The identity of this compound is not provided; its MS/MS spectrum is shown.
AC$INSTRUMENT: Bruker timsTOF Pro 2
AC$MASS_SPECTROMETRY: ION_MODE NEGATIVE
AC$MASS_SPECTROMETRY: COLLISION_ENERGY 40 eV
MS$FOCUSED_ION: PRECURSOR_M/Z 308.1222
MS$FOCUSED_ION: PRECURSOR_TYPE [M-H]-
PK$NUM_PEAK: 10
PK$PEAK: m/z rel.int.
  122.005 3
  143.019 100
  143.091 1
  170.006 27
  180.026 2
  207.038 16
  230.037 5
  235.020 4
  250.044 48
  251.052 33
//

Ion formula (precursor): C15H16F2N3O2-
Determine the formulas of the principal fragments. 251.052 C11H7F2N3O2-, 250.044 C11H6F2N3O2-, 207.038 C10H5F2N2O-, 170.006 C7H2F2NO2-, 143.019 C6H3F2NO-
Composition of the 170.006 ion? C7H2F2NO2-
Fragment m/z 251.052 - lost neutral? C4H9
What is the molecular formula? C15H17F2N3O2
Sum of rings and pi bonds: 8
Canonical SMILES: Cn1cc(C(=O)Nc2cc(F)c(OC(C)(C)C)c(F)c2)cn1
